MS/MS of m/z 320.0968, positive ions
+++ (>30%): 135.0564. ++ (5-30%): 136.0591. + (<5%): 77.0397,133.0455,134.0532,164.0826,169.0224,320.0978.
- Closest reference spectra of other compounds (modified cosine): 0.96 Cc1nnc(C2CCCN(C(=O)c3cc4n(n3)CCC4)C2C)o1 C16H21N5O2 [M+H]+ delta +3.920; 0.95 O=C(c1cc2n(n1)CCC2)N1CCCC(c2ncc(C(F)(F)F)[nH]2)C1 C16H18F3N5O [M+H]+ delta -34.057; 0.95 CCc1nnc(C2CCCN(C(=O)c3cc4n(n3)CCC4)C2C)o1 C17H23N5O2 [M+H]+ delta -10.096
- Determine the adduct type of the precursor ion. [M+H]+
- What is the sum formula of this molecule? C16H15ClFN3O
- Proposed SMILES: O=C(NC1CC1c1ccc(Cl)c(F)c1)c1n[nH]c2c1CCC2
- MS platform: Bruker timsTOF Pro 2
- Which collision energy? stepped 20/40/60 eV
- Collision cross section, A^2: 180.4
